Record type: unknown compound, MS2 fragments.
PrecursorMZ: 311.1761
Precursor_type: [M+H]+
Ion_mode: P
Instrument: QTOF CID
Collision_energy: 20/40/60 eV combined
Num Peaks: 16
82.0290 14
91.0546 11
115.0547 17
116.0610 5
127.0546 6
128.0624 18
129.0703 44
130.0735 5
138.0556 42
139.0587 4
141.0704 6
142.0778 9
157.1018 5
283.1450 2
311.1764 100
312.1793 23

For [M+H]+ the neutral molecule weighs 311.1761 - 1.0073 = 310.1688.
Of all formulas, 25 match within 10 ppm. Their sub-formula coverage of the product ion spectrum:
C12H22N8S 0.0 ppm, 55%
C16H23FN2O3 -1.4 ppm, 76%
C19H22N2O2 +2.2 ppm, 83%
C12H19FN8O +7.2 ppm, 62%
C16H26N2O2S -8.6 ppm, 76%
Top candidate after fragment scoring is C19H22N2O2 at +2.2 ppm with RDBE 10.
Observed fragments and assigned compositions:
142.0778 C11H10+, loss of C8H13N2O2
138.0556 C7H8NO2+, loss of C12H15N
129.0703 C10H9+, loss of C9H14N2O2
128.0624 C10H8+, loss of C9H15N2O2
115.0547 C9H7+, loss of C10H16N2O2
91.0546 C7H7+, loss of C12H16N2O2; benzyl/tropylium
82.0290 C4H4NO+, loss of C15H19NO
Annotation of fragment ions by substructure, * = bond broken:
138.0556 *C(=O)c1c(C)noc1CC
129.0703 *c1ccccc1C1(*)CCC1
128.0624 *c1ccccc1C1(*)CCC1
91.0546 *Cc1ccccc1*
Formula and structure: C19H22N2O2; CCc1onc(C)c1C(=O)N1Cc2ccccc2C2(CCC2)C1
